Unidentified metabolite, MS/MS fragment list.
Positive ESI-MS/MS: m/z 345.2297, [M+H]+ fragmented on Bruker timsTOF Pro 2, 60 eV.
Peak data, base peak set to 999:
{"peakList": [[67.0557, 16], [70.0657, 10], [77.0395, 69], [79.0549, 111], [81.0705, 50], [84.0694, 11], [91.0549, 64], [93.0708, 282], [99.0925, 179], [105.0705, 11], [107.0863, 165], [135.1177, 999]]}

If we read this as [M+H]+, the neutral should be 345.2297 - 1.0073 = 344.2224 Da.
formula_candidates=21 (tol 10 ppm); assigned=C19H28N4O2; error=+3.5 ppm; rdbe=8
Proposed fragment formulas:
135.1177 C10H15+, loss of C9H14N4O2
107.0863 C8H11+, loss of C11H18N4O2
99.0925 C5H11N2+, loss of C14H18N2O2
93.0708 C7H9+, loss of C12H20N4O2
81.0705 C6H9+, loss of C13H20N4O2
79.0549 C6H7+, loss of C13H22N4O2
Explained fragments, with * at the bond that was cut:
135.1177 *C1C2CC3CC(C2)CC1C3
99.0925 *CN1CCN(*)CC1
Assigned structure Cc1nc(CN2CCN(C(=O)C3C4CC5CC(C4)CC3C5)CC2)no1; molecular formula C19H28N4O2.
